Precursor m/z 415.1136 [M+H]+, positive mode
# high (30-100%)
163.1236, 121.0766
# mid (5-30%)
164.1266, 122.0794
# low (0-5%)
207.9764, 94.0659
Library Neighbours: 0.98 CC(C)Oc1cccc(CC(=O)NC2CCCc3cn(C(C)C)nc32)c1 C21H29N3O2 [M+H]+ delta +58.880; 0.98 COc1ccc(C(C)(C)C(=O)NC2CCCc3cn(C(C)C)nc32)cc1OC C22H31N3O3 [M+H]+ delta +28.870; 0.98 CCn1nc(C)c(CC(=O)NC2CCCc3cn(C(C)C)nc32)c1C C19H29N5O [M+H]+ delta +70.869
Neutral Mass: 414.1055
Formula: C20H23BrN4O
Fragments: 163.1236 C10H15N2+; 121.0766 C7H9N2+
Rdbe: 11
Smiles: c12cc(Br)ccc1c(CC(=O)NC1CCCc3cn(C(C)C)nc31)c[nH]2
Instrument: Bruker timsTOF Pro 2
Collision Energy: 40 eV
Ccs: 192.6
